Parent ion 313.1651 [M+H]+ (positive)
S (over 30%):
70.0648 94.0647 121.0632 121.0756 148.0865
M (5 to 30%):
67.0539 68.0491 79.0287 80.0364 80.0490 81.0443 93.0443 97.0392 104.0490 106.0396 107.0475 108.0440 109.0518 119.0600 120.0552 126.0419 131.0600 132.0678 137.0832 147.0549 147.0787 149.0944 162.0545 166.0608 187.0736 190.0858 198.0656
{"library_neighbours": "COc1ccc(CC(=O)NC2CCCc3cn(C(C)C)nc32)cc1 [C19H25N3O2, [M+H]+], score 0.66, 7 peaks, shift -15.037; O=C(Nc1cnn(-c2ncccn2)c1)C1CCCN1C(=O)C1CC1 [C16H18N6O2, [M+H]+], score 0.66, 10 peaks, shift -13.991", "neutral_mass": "312.1586", "candidate_formulas": "C12H21ClN8 (+0.2 ppm), C10H17FN10O (+2.4 ppm), C17H20N4O2 (-2.6 ppm); 16 CHNOPSFCl formulas within 5 ppm", "formula": "C17H20N4O2", "precursor_ion": "C17H21N4O2+", "fragments": "149.0944 C8H11N3+, 148.0865 C8H10N3+, 131.0600 C8H7N2+, 121.0632 C6H7N3+, 120.0552 C6H6N3+, 106.0396 C5H4N3+, 94.0647 C6H8N+, 70.0648 C4H8N+", "smiles": "CCOc1ccc(NC(=O)c2cncc(N3CCCC3)n2)cc1", "instrument": "Orbitrap ID-X", "collision_energy": "60% (normalized)"}
